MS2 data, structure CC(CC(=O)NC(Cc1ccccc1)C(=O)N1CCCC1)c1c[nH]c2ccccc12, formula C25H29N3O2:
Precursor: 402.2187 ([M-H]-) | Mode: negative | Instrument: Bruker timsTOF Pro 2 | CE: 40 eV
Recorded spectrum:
# FAINT (0-5%)
145.0660 [C10H9O-] / 259.1453 [C15H19N2O2-]
# MODERATE (5-30%)
91.0553 [C7H7-] / 97.0172 / 142.0666 [C10H8N-] / 144.0822 [C10H10N-]
# INTENSE (30-100%)
188.0715 [C11H10NO2-]
